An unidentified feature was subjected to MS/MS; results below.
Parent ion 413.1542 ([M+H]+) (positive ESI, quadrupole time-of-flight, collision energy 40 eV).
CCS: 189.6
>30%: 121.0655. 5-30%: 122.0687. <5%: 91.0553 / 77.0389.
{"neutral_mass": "412.1457", "precursor_ion": "C22H25N2O4S+", "fragments": "121.0655 C8H9O+", "diagnostic_ions": "121.0655 = methoxybenzyl", "formula": "C22H24N2O4S", "rdbe": "12", "groups": "sulfone; methoxy; tertiary amine; benzene ring", "smiles": "COc1ccc(CN(Cc2ncc(-c3ccccc3)o2)C2CCS(=O)(=O)C2)cc1"}
